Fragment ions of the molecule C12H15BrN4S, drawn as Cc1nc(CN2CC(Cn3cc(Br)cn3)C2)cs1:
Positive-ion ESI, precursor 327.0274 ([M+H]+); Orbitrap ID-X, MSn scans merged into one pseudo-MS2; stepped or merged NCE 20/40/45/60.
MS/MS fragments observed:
44.9794 59
55.0541 5 C4H7+
70.9949 85
112.0213 92 C5H6NS+
130.0319 18
141.0479 22 C6H9N2S+
158.9551 4 C4H4BrN2+
198.9865 6 C7H8BrN2+
201.0022 19 C7H10BrN2+
327.0273 100 C12H16BrN4S+
